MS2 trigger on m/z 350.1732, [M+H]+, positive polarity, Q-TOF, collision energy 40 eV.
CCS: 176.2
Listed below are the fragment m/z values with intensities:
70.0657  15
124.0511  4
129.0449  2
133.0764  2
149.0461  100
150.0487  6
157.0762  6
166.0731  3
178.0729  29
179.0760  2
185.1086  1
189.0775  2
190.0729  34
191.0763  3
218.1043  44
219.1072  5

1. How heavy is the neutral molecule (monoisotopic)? 349.1651
2. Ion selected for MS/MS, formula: C18H20N7O+
3. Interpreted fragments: 218.1043 C10H12N5O+, 190.0729 C8H8N5O+, 178.0729 C7H8N5O+, 149.0461 C6H5N4O+, 70.0657 C4H8N+
4. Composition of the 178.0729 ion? C7H8N5O+
5. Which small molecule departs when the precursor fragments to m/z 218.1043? C8H8N2
6. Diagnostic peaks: 70.0657 = pyrrolinium (proline/pyrrolidine immonium)
7. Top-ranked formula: C18H19N7O
8. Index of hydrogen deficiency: 13
9. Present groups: aniline nitrogen; nitrile; benzene ring; pyrrolidine; pyrazole; pyrimidine
10. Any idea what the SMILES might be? CN(c1cccc(C#N)c1)C1CCN(c2nc3c(cnn3C)c(=O)[nH]2)C1
11. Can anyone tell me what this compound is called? 3-[methyl(1-{1-methyl-4-oxo-1H,4H,5H-pyrazolo[3,4-d]pyrimidin-6-yl}pyrrolidin-3-yl)amino]benzonitrile
